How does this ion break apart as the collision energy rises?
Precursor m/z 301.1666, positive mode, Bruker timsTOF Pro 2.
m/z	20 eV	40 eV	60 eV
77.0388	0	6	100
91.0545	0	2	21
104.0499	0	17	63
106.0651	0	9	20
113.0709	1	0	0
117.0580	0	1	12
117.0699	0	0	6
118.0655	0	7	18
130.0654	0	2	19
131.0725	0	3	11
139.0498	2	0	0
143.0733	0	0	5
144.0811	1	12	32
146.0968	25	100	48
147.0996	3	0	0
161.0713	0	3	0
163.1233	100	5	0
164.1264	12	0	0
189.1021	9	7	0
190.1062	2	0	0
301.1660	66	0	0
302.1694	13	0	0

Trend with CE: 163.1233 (C10H15N2+) dominant early, 77.0388 (C6H5+) dominant late.
- Note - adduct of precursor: [M+H]+
- Which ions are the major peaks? 163.1233 C10H15N2+, 146.0968 C10H12N+, 144.0811 C10H10N+, 131.0725 C9H9N+, 130.0654 C9H8N+, 118.0655 C8H8N+, 117.0580 C8H7N+, 106.0651 C7H8N+
- Which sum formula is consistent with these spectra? C16H20N4O2
- Candidate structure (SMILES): Cc1noc(C)c1NC(=O)NC1CCN(c2ccccc2)C1
